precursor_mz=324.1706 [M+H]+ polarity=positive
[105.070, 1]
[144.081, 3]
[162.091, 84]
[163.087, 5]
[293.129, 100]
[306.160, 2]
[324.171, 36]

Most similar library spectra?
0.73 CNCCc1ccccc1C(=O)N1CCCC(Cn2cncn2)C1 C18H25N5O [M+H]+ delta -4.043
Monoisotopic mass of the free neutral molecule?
323.1634
Which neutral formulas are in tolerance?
C19H21N3O2 (-0.2 ppm), C11H23ClFN7O (-1.1 ppm), C16H25ClF3N (+1.7 ppm), C14H24F3N3S (-3.0 ppm), C16H22FN3O3 (-3.7 ppm); 14 CHNOPSFCl formulas within 5 ppm
Neutral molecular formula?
C19H21N3O2
Can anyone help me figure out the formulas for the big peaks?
293.129 C18H17N2O2+, 163.087 C9H11N2O+, 162.091 C10H12NO+, 144.081 C10H10N+
What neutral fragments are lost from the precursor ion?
CH5N (methylamine) to 293.129
Annotation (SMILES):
CNCCc1ccccc1C(=O)Nc1ccc2c(c1)CCC(=O)N2
Instrument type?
Orbitrap ID-X
CE:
20% (normalized)
